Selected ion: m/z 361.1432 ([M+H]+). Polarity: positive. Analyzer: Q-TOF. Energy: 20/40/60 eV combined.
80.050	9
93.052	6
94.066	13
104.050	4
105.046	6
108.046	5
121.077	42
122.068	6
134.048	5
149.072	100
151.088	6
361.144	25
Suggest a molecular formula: C18H21ClN4O2. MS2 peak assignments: 121.077 C7H9N2+; 104.050 C7H6N+; 94.066 C6H8N+; 80.050 C5H6N+. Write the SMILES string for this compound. Cn1cc(C2CC2C(=O)Nc2cccc(Cl)c2N2CCOCC2)cn1.
